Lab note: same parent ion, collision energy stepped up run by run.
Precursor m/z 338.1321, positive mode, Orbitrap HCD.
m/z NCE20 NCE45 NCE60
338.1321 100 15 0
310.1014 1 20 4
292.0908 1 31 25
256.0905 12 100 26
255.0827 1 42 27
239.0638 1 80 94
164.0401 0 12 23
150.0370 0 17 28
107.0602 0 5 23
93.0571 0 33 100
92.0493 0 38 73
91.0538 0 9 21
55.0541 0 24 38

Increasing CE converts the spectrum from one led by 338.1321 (C19H20N3OS+) to one led by 93.0571 (C6H7N+).
What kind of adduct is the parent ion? [M+H]+
Which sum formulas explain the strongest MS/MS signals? 310.1014 C17H16N3OS+; 292.0908 C17H14N3S+; 256.0905 C14H14N3S+; 239.0638 C14H11N2S+; 164.0401 C8H8N2S+; 150.0370 C8H8NS+; 107.0602 C6H7N2+; 93.0571 C6H7N+
Formula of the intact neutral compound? C19H19N3OS
Proposed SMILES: Cc1cccc2sc(N(Cc3cccnc3)C(=O)C3CCC3)nc12
